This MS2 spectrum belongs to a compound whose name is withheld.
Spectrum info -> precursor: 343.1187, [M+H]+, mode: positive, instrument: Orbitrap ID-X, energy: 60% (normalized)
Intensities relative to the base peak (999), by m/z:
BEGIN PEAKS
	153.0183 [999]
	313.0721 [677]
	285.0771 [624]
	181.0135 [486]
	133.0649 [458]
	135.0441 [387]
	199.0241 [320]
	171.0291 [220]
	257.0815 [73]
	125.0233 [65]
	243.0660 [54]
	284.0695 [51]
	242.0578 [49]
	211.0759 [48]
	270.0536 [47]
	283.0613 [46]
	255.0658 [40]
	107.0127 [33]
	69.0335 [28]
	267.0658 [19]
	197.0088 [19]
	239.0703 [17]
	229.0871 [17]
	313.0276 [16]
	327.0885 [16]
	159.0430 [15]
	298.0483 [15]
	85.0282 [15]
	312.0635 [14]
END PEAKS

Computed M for [M+H]+: 343.1187 - 1.0073 = 342.1114
Q: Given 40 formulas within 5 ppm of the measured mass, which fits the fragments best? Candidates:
C16H19FO7 -0.2 ppm, 93%
C12H18N6O4S +1.2 ppm, 99%
C19H18O6 +3.2 ppm, 99%
C17H20F2O3S +3.8 ppm, 98%
Coverage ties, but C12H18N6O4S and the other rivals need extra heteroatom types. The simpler C19H18O6 is right (+3.2 ppm; RDBE 11).
The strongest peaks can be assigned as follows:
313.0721 C17H13O6+, loss of C2H6
285.0771 C16H13O5+, loss of C3H6O
284.0695 C16H12O5+, loss of C3H7O
283.0613 C16H11O5+, loss of C3H8O
153.0183 C7H5O4+, loss of C12H14O2; flavonoid A-ring RDA ion (1,3A+)
Thus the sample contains 6-Demethoxytangeretin (C19H18O6), drawn as COc1ccc(-c2cc(=O)c3c(OC)cc(OC)c(OC)c3o2)cc1.
Biosynthetic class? Shikimates and Phenylpropanoids > Flavonoids
Known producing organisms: Citrus reticulata, Citrus deliciosa, Citrus medica and 3 more
